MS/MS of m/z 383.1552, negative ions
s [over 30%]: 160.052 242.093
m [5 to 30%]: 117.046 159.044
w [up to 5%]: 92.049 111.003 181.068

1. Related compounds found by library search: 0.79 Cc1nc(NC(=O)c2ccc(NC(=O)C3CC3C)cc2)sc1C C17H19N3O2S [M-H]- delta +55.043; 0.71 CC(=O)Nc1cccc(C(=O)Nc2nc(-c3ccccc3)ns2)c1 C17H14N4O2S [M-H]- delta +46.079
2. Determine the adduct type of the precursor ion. [M-H]-
3. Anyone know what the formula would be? C20H24N4O2S
4. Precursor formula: C20H23N4O2S-
5. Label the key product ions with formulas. 159.044 C10H7O2-; 117.046 C7H5N2-
6. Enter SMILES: CC1CC1C(=O)Nc1cccc(C(=O)Nc2ncc(C3CCNCC3)s2)c1
7. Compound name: 3-(2-methylcyclopropaneamido)-N-[5-(piperidin-4-yl)-1,3-thiazol-2-yl]benzamide
8. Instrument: Bruker timsTOF Pro 2
9. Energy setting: 60 eV
10. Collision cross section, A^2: 218.0
